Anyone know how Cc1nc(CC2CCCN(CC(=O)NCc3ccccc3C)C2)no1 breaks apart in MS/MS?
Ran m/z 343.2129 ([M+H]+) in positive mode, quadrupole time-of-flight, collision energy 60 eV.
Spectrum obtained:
mass_to_charge <- c(67.0544, 77.0386, 79.0542, 80.0512, 82.0652, 92.0500, 94.0656, 96.0812, 103.0547, 105.0701, 109.0764, 110.0968, 123.0922, 151.0872, 194.1292)
rel_int <- c(21, 33, 41, 20, 40, 40, 24, 22, 16, 100, 80, 50, 33, 33, 59)
CCS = 186.4
